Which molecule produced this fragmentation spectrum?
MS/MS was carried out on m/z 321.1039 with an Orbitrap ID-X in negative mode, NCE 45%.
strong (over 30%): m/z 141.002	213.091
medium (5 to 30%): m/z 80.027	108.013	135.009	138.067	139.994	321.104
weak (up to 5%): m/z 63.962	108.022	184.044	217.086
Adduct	[M-H]-
Neutral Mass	322.1100
Precursor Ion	C14H17N4O3S-
Fragments	141.002 C6H5O2S-, 139.994 C6H4O2S-, 138.067 C6H8N3O-, 108.013 C2H6NO2S-, 63.962 O2S-
Formula	C14H18N4O3S
Rdbe	8
Groups	amide, sulfonamide, benzene ring, pyrazole
Smiles	Cc1cc(NC(=O)c2ccc(S(=O)(=O)N(C)C)cc2)n(C)n1
